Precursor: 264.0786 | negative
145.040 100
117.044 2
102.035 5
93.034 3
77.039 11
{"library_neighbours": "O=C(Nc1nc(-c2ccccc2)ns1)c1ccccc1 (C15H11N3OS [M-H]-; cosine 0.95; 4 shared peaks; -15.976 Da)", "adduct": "[M-H]-", "neutral_mass": "265.0851", "formula": "C15H11N3O2", "precursor_ion": "C15H10N3O2-", "smiles": "O=C(Nc1nonc1-c1ccccc1)c1ccccc1", "name": "N-(4-phenyl-1,2,5-oxadiazol-3-yl)benzamide", "instrument": "Bruker timsTOF Pro 2", "collision_energy": "60 eV"}
